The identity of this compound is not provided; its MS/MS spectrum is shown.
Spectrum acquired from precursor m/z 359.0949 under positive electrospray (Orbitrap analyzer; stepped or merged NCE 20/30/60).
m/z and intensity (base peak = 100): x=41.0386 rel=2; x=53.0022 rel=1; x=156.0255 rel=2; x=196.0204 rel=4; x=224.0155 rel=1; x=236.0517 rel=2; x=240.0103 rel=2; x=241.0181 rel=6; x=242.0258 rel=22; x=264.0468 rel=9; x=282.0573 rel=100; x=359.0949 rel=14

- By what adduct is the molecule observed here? [M+H]+
- So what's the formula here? C17H12F2N4O3
- Connectivity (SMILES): CC1COc2c(F)c(F)cc3c(=O)c(C(=O)Nc4ncccn4)cn1c23
